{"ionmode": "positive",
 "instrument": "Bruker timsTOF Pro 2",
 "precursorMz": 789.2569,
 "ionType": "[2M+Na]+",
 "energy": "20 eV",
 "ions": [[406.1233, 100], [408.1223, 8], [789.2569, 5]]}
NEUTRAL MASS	383.1337
FORMULA	C17H25N3O3S2
RDBE	7
